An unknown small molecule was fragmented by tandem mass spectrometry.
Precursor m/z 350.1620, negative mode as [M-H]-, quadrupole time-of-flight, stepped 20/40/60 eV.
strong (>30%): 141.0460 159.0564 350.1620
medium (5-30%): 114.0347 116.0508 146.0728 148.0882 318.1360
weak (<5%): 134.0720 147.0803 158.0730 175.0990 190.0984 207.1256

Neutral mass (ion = [M-H]-): 350.1620 + 1.0073 = 351.1693 Da.
Note: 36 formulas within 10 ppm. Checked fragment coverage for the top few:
C19H21N5O2 -0.7 ppm, 100%
C10H23FN9O2P -1.0 ppm, 97%
C14H22ClN9 +1.7 ppm, 89%
C16H22FN5O3 -4.0 ppm, 100%
C17H26N3O3P -5.4 ppm, 98%
Tie-break: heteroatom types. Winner C19H21N5O2 (-0.7 ppm, RDBE 12); runner-up C16H22FN5O3 needs more element kinds.
Major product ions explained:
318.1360 C18H16N5O-, loss of methanol (CH4O)
159.0564 C9H7N2O-, loss of C10H13N3O
148.0882 C8H10N3-, loss of C11H10N2O2
146.0728 C8H8N3-, loss of C11H12N2O2
141.0460 C9H5N2-, loss of C10H15N3O2
116.0508 C8H6N-, loss of C11H14N4O2
114.0347 C8H4N-, loss of C11H16N4O2
Observed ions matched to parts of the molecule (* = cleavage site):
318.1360 *C1CC(c2nc(C3CC3)n[nH]2)N(C(=O)c2cccc3cc[nH]c23)C1
159.0564 *N(*)C(=O)c1cccc2cc[nH]c12
116.0508 *c1cccc2cc[nH]c12
114.0347 *c1cccc2cc[nH]c12
Conclusion: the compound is COC1CC(c2nc(C3CC3)n[nH]2)N(C(=O)c2cccc3cc[nH]c23)C1, formula C19H21N5O2.
